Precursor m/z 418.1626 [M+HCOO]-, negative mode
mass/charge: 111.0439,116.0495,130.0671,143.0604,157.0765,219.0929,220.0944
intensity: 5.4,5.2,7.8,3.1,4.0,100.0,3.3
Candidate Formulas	C20H19N7O (-1.9 ppm), C18H28ClNO5 (-3.2 ppm), C19H23F4NO2 (-5.6 ppm), C16H27N3O5S (-7.4 ppm), C15H25FN5O3P (-9.4 ppm); 76 CHNOPSFCl formulas within 10 ppm
Formula	C20H19N7O
Fragments	219.0929 C15H11N2-; 157.0765 C10H9N2-; 143.0604 C9H7N2-
Smiles	CN(Cc1cn(-c2ccccc2)nc1-c1ccccc1)C(=O)Cn1cnnn1
Instrument	Bruker timsTOF Pro 2
Collision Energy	40 eV
Ccs	204.2
